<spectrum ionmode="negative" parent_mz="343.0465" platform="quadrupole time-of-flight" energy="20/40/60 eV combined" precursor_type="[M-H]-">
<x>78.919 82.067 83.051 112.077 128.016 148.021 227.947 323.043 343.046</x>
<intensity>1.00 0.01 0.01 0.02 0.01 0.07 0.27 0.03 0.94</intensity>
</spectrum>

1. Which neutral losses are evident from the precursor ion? FH (hydrogen fluoride) to 323.043
2. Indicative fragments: 78.919 = bromide
3. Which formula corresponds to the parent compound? C14H18BrFN2O2
4. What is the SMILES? O=C(NCc1cc(F)ccc1Br)N1CCCC(CO)C1
